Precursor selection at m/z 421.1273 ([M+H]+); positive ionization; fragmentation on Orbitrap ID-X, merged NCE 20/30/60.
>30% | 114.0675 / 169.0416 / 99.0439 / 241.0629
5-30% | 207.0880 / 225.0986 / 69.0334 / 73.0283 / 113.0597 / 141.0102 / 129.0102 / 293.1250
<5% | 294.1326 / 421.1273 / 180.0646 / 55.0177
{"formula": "C19H21ClN4O5", "smiles": "c1nc2c(c(=O)n(C)c(=O)n2C)n1CCOC(=O)C(C)(C)Oc1ccc(Cl)cc1", "name": "Etofylline clofibrate"}
